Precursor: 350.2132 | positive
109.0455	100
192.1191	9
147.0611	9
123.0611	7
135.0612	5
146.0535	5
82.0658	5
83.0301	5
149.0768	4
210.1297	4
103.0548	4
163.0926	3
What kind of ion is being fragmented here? [M+H]+
Which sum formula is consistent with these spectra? C20H28FNO3
Which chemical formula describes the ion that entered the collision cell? C20H29FNO3+
Annotation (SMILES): O=C(COC1CCCCC1)N1CCC(CO)(Cc2ccc(F)cc2)C1
MS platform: Bruker timsTOF Pro 2
CE: 60 eV
CCS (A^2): 185.2
